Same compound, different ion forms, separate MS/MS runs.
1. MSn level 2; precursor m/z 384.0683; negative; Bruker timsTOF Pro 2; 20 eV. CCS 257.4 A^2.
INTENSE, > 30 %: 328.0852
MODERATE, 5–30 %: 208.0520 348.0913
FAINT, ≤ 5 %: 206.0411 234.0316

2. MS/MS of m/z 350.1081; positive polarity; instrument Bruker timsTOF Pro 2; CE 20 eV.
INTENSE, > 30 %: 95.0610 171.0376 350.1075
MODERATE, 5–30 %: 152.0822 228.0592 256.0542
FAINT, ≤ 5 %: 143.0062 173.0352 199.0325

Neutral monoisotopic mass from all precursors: 349.0989 from 384.0683 as [M+Cl]-, 349.1008 from 350.1081 as [M+H]+.
Molecular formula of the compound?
C17H17ClFN3O2
Major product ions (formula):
from the [M+H]+ precursor, 256.0542 C12H12ClFNO2+; 228.0592 C11H12ClFNO+; 171.0376 C9H9ClF+; 152.0822 C7H10N3O+
Best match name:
2-(4-chloro-2-fluorophenyl)-2-methyl-N-{[(pyridin-3-yl)carbamoyl]methyl}propanamide
Suggested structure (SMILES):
CC(C)(C(=O)NCC(=O)Nc1cccnc1)c1ccc(Cl)cc1F
